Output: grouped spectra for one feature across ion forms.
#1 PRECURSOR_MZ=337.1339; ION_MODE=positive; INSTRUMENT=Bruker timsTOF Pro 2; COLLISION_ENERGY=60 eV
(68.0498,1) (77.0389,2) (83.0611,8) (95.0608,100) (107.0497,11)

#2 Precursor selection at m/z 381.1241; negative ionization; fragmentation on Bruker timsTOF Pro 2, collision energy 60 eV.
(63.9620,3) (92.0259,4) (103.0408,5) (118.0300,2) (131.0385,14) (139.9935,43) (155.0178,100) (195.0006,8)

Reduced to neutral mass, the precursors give 336.1266 from 337.1339 as [M+H]+; 336.1259 from 381.1241 as [M+HCOO]-.
Predicted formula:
C15H20N4O3S
Peak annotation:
from the [M+H]+ precursor, 95.0608 C5H7N2+; 83.0611 C4H7N2+
Deduced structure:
CN(Cc1cnn(C)c1)C(=O)NCc1ccc(S(C)(=O)=O)cc1
